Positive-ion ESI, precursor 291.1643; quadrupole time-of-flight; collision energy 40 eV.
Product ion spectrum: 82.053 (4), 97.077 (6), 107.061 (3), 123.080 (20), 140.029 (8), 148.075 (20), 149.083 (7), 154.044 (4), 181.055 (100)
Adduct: [M+H]+
Formula: C15H22N4S
Smiles: CC1(C)CCC(Sc2nnc3cc(C)nc(C)n23)CC1
Name: 3-[(4,4-dimethylcyclohexyl)sulfanyl]-5,7-dimethyl-[1,2,4]triazolo[4,3-c]pyrimidine
